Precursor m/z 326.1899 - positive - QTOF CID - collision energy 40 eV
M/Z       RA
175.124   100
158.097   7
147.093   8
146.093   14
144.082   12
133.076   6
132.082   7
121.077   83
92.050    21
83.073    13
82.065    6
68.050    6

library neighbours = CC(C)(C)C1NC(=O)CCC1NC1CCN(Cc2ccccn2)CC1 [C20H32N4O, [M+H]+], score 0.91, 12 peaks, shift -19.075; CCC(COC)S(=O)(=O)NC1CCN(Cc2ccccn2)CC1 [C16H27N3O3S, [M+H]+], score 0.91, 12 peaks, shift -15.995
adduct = [M+H]+
formula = C16H27N3O2S
fragments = 175.124 C11H15N2+; 121.077 C7H9N2+; 92.050 C6H6N+
groups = sulfone, secondary amine, tertiary amine, pyridine, piperidine
smiles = CC(C)(CNC1CCN(Cc2ccccn2)CC1)S(C)(=O)=O
